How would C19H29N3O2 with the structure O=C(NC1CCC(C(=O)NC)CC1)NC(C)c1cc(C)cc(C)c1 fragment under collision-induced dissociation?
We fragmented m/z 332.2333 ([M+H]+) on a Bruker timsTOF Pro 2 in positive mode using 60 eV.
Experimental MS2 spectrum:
strong (>30%): 133.1019 [C10H13+] 126.0920 [C7H12NO+] 105.0705 [C8H9+] 131.0863 [C10H11+] 81.0705 [C6H9+] 91.0549 [C7H7+]
medium (5-30%): 140.1080 [C8H14NO+] 117.0706 [C9H9+]
CCS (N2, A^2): 185.2
